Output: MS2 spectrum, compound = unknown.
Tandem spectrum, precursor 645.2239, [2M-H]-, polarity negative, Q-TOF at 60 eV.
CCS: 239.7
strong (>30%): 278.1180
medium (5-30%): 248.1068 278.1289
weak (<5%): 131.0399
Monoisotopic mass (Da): 323.1158
Precursor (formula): C38H33N2O8-
Fragment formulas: 278.1180 C18H16NO2-; 248.1068 C17H14NO-
Label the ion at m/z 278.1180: C18H16NO2-
State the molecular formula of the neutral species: C19H17NO4
Calculate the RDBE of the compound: 12
What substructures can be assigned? carboxylic acid; amide; benzene ring
Molecular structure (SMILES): O=C(O)C1CN(C(=O)c2ccc3c(c2)CCOC3)c2ccccc21
